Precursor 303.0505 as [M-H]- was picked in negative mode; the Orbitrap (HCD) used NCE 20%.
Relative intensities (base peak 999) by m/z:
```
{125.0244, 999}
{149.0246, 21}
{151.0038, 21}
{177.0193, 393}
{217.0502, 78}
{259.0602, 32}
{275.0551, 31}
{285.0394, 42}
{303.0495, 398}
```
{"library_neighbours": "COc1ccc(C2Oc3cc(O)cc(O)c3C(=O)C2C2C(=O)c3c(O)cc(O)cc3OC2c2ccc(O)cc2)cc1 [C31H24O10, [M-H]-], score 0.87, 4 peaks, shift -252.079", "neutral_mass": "304.0583", "formula": "C15H12O7", "precursor_ion": "C15H11O7-", "class": "Flavans", "smiles": "O1c2cc(O)cc(O)c2C(=O)C(O)C1c1c(O)cccc1O", "main_family": "Lamiaceae"}
